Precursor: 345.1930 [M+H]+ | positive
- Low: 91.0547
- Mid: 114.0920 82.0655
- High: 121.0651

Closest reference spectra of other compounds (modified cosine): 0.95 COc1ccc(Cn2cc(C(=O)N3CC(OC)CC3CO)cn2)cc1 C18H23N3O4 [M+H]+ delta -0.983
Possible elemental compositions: C18H24N4O3 (+2.6 ppm), C16H26F2N4S (+3.2 ppm), C18H32O2S2 (+3.9 ppm), C14H30ClFN2O4 (-6.1 ppm); 42 CHNOPSFCl formulas within 10 ppm
What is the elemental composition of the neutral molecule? C18H24N4O3
Elemental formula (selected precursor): C18H25N4O3+
SMILES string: COc1ccc(Cn2ccc(NC(=O)C3CC(OC)CN3C)n2)cc1
Instrument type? Bruker timsTOF Pro 2
Which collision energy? 40 eV
Collision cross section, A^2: 176.5
